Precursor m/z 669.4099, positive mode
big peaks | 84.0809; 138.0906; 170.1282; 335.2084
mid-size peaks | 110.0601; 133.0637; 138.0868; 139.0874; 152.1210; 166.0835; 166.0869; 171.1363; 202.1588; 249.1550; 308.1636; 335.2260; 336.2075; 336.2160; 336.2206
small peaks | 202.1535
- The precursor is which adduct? [2M+H]+
- Write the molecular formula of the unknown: C17H26N4O3
- Any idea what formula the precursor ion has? C34H53N8O6+
- Determine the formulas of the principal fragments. 335.2084 C17H27N4O3+; 170.1282 C8H16N3O+; 166.0869 C9H12NO2+; 138.0906 C8H12NO+; 84.0809 C5H10N+
- Determine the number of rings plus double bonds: 7
- What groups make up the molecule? amide; urea; piperidine
- Inferred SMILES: CCc1noc(CC)c1CC(=O)N1CCCC(N2CCNC2=O)C1
- Give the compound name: 1-{1-[2-(3,5-diethyl-1,2-oxazol-4-yl)acetyl]piperidin-3-yl}imidazolidin-2-one
- Instrument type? Bruker timsTOF Pro 2
- Collision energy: 60 eV
- Collision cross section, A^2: 251.4
